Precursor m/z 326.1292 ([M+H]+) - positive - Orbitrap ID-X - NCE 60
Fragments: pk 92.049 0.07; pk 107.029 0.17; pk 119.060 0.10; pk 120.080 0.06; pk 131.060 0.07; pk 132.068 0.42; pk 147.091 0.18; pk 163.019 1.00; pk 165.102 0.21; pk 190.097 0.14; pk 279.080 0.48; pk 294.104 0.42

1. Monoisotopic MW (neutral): 325.1227
2. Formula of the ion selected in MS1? C18H17FN3O2+
3. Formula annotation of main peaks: 294.104 C17H13FN3O+; 163.019 C9H4FO2+; 147.091 C9H11N2+; 132.068 C8H8N2+; 107.029 C7H4F+
4. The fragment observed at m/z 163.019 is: C9H4FO2+
5. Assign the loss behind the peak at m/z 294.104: CH4O
6. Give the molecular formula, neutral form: C18H16FN3O2
7. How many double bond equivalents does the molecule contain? 12
8. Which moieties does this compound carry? amide, benzene ring, furan, pyrimidine, aryl fluoride
9. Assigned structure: CCc1cc(C2CC2)nc(NC(=O)c2cc3cc(F)ccc3o2)n1
